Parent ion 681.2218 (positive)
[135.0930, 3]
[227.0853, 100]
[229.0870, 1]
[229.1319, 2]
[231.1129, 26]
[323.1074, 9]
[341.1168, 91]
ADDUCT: [2M+H]+
FORMULA: C15H20N2O5S
FRAGMENTS: 341.1168 C15H21N2O5S+; 231.1129 C13H15N2O2+; 135.0930 C8H11N2+
SMILES: c1(N2CCCS2(=O)=O)cc(NC(=O)C(C)(C)C(=O)O)ccc1C
INSTRUMENT: Bruker timsTOF Pro 2
COLLISION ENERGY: stepped 20/40/60 eV
CCS: 237.0
